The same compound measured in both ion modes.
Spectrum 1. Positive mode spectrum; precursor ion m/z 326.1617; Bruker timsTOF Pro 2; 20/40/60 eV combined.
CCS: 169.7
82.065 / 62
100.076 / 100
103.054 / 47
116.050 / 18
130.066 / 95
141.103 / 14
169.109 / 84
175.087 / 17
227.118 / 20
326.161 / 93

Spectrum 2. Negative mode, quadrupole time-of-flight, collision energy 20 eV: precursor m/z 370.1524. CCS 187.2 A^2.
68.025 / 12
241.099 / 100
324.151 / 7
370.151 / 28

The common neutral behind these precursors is 325.1544 from 326.1617 as [M+H]+, 325.1542 from 370.1524 as [M+HCOO]-.
- Provide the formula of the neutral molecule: C17H19N5O2
- Identify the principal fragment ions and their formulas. from the [M+H]+ precursor, 169.109 C7H13N4O+, 130.066 C9H8N+, 103.054 C8H7+, 100.076 C5H10NO+, 82.065 C5H8N+
- Predicted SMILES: N#Cc1ccc(CCC(=O)N2CCC(O)(Cn3ccnn3)C2)cc1
- What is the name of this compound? 4-(3-{3-hydroxy-3-[(1H-1,2,3-triazol-1-yl)methyl]pyrrolidin-1-yl}-3-oxopropyl)benzonitrile
